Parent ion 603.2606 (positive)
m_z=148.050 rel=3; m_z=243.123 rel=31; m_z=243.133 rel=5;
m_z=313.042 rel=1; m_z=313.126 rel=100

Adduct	[2M+Na]+
Formula	C12H17F3N4O
Smiles	N(C(=O)c1cn(C)cn1)C1CCC(C(F)(F)F)N(C)C1
Instrument	Bruker timsTOF Pro 2
Collision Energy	60 eV
Ccs	250.9
